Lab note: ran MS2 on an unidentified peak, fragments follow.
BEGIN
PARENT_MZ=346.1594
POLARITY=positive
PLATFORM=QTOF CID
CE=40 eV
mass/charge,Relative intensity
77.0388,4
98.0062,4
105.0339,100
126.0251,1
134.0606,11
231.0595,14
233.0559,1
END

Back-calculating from [M+H]+, 346.1594 - 1.0073 yields a neutral mass of 345.1521 Da.
There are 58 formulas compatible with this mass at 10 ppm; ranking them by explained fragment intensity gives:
C11H23N9S2 +1.0 ppm, 99%
C18H23N3O2S +3.0 ppm, 99%
C13H24ClN7S +5.4 ppm, 99%
NOTE: C18H23N3O2S and C11H23N9S2 tie on coverage -> reporting C18H23N3O2S (+3.0 ppm, RDBE 9)
Explained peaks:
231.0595 C12H11N2OS+, loss of C6H13NO
134.0606 C8H8NO+, loss of C10H16N2OS
105.0339 C7H5O+, loss of C11H19N3OS; benzoyl
98.0062 C4H4NS+, loss of C14H20N2O2
77.0388 C6H5+, loss of C12H19N3O2S; phenyl
Each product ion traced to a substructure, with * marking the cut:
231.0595 *Cc1csc(CNC(=O)c2ccccc2)n1
134.0606 *CNC(=O)c1ccccc1
105.0339 *C(=O)c1ccccc1
77.0388 *c1ccccc1
Candidate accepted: CN(Cc1csc(CNC(=O)c2ccccc2)n1)CC1CCOC1, C18H23N3O2S.
